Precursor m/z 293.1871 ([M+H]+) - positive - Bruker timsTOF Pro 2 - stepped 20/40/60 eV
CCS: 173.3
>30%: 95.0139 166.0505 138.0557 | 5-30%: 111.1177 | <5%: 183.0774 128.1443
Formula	C16H24N2O3
Groups	amide, furan
Smiles	CC1CCC(C)(NC(=O)C(C)NC(=O)c2ccoc2)CC1
